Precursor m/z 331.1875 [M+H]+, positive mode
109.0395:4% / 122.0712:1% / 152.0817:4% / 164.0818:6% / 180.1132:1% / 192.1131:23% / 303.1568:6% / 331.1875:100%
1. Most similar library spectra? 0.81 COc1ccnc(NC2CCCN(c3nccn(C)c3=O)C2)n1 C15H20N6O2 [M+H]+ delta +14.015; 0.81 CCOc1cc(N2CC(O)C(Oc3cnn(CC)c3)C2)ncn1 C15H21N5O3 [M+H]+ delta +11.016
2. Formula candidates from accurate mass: C12H27FN2O7 (0.0 ppm), C16H22N6O2 (-0.6 ppm), C21H24F2O (+2.1 ppm), C13H23FN6O3 (-4.1 ppm); 16 CHNOPSFCl formulas within 5 ppm
3. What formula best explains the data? C16H22N6O2
4. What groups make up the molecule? amide; pyrrolidine; pyrazole
5. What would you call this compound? N~5~-[1-(3-ETHOXY-2-PYRAZINYL)TETRAHYDRO-1H-PYRROL-3-YL]-N~5~,1-DIMETHYL-1H-PYRAZOLE-5-CARBOXAMIDE
6. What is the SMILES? CCOc1nccnc1N1CCC(N(C)C(=O)c2ccnn2C)C1
7. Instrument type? Orbitrap ID-X
8. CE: NCE 20
